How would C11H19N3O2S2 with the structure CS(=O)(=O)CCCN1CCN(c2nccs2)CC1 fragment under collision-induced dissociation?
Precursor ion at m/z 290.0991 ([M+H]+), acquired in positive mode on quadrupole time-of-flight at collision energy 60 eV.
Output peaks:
70.066 (16, C4H8N+), 78.985 (30, CH3O2S+), 81.045 (8, C4H5N2+), 82.065 (17, C5H8N+), 84.081 (14, C5H10N+), 86.006 (35, C3H4NS+), 98.097 (22, C6H12N+), 99.014 (11, C4H5NS+), 100.009 (8, C3H4N2S+), 100.022 (51, C4H6NS+), 101.017 (25, C3H5N2S+), 111.001 (15, C4H3N2S+), 113.017 (80, C4H5N2S+), 121.032 (38, C4H9O2S+), 125.017 (40, C5H5N2S+), 127.033 (100, C5H7N2S+), 139.032 (7, C6H7N2S+), 152.028 (7, C6H6N3S+), 153.049 (23, C7H9N2S+)
Collision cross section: 161.4
